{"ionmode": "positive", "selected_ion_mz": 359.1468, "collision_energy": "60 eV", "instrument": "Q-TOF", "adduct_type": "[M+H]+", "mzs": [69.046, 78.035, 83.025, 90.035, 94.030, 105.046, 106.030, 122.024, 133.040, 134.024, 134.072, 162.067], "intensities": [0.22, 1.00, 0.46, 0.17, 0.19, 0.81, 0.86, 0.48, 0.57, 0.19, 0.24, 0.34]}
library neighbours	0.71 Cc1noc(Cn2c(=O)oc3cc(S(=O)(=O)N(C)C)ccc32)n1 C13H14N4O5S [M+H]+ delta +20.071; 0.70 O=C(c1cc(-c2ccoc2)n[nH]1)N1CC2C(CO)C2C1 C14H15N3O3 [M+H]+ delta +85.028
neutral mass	358.1390
candidate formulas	C16H18N6O4 (+1.6 ppm), C9H20F6N6S (+5.8 ppm), C13H28ClN2O5P (-8.1 ppm); 84 CHNOPSFCl formulas within 10 ppm
formula	C16H18N6O4
fragments	162.067 C8H8N3O+, 134.072 C7H8N3+, 133.040 C7H5N2O+, 122.024 C6H4NO2+, 106.030 C6H4NO+, 105.046 C6H5N2+, 83.025 C3H3N2O+, 78.035 C5H4N+
groups	amide; pyridine
smiles	Cc1noc(COc2ccc(C(=O)N(C)C(C)c3nc(C)no3)cn2)n1
